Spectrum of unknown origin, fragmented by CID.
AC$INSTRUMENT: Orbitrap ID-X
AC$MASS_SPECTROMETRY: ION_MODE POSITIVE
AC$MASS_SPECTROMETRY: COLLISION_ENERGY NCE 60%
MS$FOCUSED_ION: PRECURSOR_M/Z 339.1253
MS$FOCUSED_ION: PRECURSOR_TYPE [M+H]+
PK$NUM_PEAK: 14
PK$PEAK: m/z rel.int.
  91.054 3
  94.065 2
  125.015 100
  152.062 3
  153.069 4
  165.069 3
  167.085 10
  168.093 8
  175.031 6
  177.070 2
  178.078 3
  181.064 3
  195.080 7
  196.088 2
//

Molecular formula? C20H19ClN2O. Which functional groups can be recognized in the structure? secondary amine, benzene ring, pyridine, aryl chloride. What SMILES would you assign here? Clc1ccccc1COc1cccc(CNCc2cccnc2)c1.
